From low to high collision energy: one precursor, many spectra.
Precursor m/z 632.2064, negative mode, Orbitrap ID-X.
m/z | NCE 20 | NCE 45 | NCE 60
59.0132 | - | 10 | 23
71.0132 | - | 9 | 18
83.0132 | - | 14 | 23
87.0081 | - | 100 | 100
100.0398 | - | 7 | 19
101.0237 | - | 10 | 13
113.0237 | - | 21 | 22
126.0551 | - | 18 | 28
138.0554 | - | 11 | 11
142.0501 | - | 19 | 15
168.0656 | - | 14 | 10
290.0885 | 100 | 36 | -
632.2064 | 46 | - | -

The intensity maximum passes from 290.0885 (C11H16NO8-) at low energy to 87.0081 (C3H3O3-) at high energy.
{"adduct": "[M-H]-", "formula": "C23H39NO19", "smiles": "CC(=O)NC1C(O)CC(OC2C(O)C(CO)OC(OC(C(O)CO)C(O)C(O)C=O)C2O)(C(=O)O)OC1C(O)C(O)CO", "name": "3'-Sialyllactose"}
